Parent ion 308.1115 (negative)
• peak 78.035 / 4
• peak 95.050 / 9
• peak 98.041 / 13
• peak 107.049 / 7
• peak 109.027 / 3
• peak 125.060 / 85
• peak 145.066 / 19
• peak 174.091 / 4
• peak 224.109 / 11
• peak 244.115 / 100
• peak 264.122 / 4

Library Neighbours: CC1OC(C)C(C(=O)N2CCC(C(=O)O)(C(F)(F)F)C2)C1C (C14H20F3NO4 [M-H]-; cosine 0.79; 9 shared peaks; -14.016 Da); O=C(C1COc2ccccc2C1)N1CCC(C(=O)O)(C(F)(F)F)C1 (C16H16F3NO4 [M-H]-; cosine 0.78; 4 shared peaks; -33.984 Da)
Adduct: [M-H]-
Neutral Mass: 309.1188
Formula: C13H18F3NO4
Fragments: 264.122 C12H17F3NO2-, 244.115 C12H16F2NO2-, 224.109 C12H15FNO2-, 174.091 C11H12NO-, 125.060 C7H9O2-, 107.049 C7H7O-, 95.050 C6H7O-, 78.035 C5H4N-
Groups: carboxylic acid, amide, pyrrolidine, trifluoromethyl
Smiles: O=C(CC1CCCCO1)N1CCC(C(=O)O)(C(F)(F)F)C1
Instrument: Bruker timsTOF Pro 2
Collision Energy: 20/40/60 eV combined
Ccs: 165.1
